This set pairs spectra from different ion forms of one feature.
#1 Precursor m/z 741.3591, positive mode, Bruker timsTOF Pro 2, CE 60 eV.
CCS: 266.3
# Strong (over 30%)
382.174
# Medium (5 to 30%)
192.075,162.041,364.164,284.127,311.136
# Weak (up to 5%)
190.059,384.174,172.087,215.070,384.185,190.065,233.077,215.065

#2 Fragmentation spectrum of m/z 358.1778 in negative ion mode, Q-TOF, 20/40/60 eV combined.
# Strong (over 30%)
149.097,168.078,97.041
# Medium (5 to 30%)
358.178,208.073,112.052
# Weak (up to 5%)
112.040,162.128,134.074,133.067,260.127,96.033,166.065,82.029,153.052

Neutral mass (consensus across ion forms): 359.1849 from 741.3591 as [2M+Na]+; 359.1851 from 358.1778 as [M-H]-
FORMULA: C19H25N3O4
FRAGMENTS: from the [M-H]- precursor, 208.073 C9H10N3O3-, 168.078 C7H10N3O2-, 149.097 C10H13O-, 112.040 C5H6NO2-, 97.041 C4H5N2O-
SMILES: Cc1cc(NC(=O)CN(C)C(=O)COc2ccc(C(C)C)c(C)c2)no1
